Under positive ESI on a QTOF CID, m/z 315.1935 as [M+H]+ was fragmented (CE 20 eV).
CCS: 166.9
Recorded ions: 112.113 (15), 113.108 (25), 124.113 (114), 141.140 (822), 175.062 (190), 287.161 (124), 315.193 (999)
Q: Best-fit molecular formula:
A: C16H22N6O
Q: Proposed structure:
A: CN1CCCC2C1CCN2C(=O)c1c[nH]nc1-c1cnn(C)c1
